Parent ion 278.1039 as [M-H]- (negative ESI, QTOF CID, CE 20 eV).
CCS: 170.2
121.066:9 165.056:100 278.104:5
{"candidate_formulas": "C14H17NO5 (+1.8 ppm), C7H14F5N5O (-2.4 ppm), C12H19F2NO2S (+2.6 ppm), C14H18ClN3O (-9.5 ppm); 17 CHNOPSFCl formulas within 10 ppm", "formula": "C14H17NO5", "precursor_ion": "C14H16NO5-", "fragments": "121.066 C8H9O-", "smiles": "O1CCN(C(=O)c2ccc(COC)cc2)C(C(=O)O)C1"}
